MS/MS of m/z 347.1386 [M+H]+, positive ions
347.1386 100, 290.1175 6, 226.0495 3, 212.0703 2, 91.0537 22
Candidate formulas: C9H18F4N8S (+0.6 ppm), C21H18N2O3 (-1.2 ppm), C13H20ClFN6O2 (-2.0 ppm); 40 CHNOPSFCl formulas within 5 ppm. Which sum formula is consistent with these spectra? C21H18N2O3. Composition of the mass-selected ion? C21H19N2O3+. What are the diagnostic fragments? 91.0537 = benzyl/tropylium. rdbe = 14. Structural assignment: CN(Cc1ccccc1)C(=O)c1cc2c(=O)oc3ccccc3c2n1C. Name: N-BENZYL-N,1-DIMETHYL-4-OXO-1H,4H-CHROMENO[4,3-B]PYRROLE-2-CARBOXAMIDE. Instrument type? Orbitrap ID-X. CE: 20% (normalized).
